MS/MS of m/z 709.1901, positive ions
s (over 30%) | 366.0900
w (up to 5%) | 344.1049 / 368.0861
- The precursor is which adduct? [2M+Na]+
- neutral_monoisotopic_mass: 343.1002
- Chemical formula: C14H18FN3O4S
- Best-matching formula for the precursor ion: C28H36F2N6NaO8S2+
- Which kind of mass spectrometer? Bruker timsTOF Pro 2
- Which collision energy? 20 eV
- CCS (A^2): 249.1
